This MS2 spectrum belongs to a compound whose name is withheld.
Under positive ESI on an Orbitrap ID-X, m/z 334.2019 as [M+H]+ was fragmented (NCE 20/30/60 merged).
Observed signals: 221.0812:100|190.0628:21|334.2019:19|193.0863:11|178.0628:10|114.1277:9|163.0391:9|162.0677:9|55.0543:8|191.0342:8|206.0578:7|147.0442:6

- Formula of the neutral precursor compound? C19H27NO4
- Structure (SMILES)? COc1cc(C=CC(=O)N2CCCCCCC2)cc(OC)c1OC
- What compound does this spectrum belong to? Cinoctramide
